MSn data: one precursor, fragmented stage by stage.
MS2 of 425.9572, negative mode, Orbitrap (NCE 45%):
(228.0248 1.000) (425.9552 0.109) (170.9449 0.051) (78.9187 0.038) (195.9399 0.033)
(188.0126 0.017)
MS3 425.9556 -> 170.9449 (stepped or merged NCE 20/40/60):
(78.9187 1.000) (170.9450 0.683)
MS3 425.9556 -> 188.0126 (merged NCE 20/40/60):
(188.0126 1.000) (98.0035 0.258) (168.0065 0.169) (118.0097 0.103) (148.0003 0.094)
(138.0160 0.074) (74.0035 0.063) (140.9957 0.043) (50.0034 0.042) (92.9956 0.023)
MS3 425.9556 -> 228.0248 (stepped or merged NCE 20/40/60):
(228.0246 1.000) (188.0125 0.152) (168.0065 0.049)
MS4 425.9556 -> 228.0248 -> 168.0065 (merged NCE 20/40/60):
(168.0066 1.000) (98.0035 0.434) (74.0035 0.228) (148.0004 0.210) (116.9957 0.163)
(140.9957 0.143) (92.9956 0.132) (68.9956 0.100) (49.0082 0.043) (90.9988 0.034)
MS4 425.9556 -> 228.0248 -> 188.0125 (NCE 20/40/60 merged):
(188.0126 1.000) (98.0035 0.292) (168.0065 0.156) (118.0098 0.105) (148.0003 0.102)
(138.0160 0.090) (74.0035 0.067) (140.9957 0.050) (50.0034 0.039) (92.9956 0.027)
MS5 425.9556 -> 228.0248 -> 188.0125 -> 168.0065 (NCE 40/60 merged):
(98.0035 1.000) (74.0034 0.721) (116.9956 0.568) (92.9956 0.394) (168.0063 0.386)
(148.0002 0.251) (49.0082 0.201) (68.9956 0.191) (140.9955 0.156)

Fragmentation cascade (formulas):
C15H7BrF6NO2- -(C9H3F6NO)-> C6H4BrO-
C15H7BrF6NO2- -(C7H5BrF2O2)-> C8H2F4N-
C15H7BrF6NO2- -(C7H3BrO2)-> C8H4F6N- -(F3H3)-> C8HF3N-
C15H7BrF6NO2- -(C7H3BrO2)-> C8H4F6N- -(F2H2)-> C8H2F4N- -(FH)-> C8HF3N-
- Which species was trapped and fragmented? [M-H]-
- Formula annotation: C15H8BrF6NO2
- Proposed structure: O=C(Nc1cc(C(F)(F)F)ccc1C(F)(F)F)c1cc(Br)ccc1O
